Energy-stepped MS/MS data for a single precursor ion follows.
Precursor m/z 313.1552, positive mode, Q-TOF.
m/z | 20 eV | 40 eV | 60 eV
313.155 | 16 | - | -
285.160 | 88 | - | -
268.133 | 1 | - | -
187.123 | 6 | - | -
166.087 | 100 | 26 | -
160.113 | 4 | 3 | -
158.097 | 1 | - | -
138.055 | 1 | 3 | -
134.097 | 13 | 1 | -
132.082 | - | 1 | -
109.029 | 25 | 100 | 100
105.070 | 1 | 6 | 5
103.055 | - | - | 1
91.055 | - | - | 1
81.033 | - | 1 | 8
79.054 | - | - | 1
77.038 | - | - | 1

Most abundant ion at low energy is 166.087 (C9H12NO2+); at high energy it is 109.029 (C6H5O2+).
Ionization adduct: [M+H]+. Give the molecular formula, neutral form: C18H20N2O3. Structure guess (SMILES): Cc1cc(C(=O)N2CCCNC(=O)C2Cc2ccccc2)co1. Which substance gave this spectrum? 3-benzyl-4-(5-methylfuran-3-carbonyl)-1,4-diazepan-2-one.
